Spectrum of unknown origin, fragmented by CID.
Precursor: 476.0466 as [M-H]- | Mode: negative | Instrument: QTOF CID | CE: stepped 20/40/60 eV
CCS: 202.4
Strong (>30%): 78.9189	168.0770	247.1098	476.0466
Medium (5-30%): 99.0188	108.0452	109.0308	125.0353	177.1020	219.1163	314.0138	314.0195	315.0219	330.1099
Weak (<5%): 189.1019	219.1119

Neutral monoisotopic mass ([M-H]-): 476.0466 + 1.0073 = 477.0539 Da
The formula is C20H20BrN3O6 (+0.7 ppm, RDBE 12).
Taking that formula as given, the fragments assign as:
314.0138 C11H13BrN3O3-, loss of C9H6O3
247.1098 C13H15N2O3-, loss of C7H4BrNO3
168.0770 C7H10N3O2-, loss of C13H9BrO4
125.0353 C5H5N2O2-, loss of C15H14BrNO4
108.0452 C6H6NO-, loss of C14H13BrN2O5
99.0188 C3H3N2O2-, loss of C17H16BrNO4
78.9189 Br-, loss of C20H19N3O6; bromide
Formula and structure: C20H20BrN3O6; N1(C(=O)C2COc3ccccc3O2)CCN(C(=O)CNC(=O)c2ccc(Br)o2)CC1
